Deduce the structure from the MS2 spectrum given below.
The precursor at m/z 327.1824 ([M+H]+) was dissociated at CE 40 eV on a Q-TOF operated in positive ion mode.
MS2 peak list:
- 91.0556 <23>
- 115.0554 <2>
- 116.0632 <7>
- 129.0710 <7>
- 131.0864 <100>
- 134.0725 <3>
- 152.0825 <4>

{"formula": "C18H22N4O2", "smiles": "c1(C)ccccc1C1(C(=O)NCC2CCC(c3ncn[nH]3)O2)CC1"}
